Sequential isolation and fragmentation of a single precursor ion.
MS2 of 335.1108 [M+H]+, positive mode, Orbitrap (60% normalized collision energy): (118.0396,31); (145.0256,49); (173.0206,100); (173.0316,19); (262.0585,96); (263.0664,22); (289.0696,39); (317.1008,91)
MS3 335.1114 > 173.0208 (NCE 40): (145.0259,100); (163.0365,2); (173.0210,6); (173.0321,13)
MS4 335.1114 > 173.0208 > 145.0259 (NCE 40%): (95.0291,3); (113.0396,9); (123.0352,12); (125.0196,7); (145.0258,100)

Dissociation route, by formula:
C16H14F3N4O+ -(C8H10N4)-> C8H4F3O+ -(CO)-> C7H4F3+
1. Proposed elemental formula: C16H13F3N4O
2. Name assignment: N-{2-ETHYL-[1,2,4]TRIAZOLO[1,5-A]PYRIDIN-8-YL}-4-(TRIFLUOROMETHYL)BENZAMIDE
3. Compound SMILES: c1(CC)nc2c(NC(=O)c3ccc(C(F)(F)F)cc3)cccn2n1
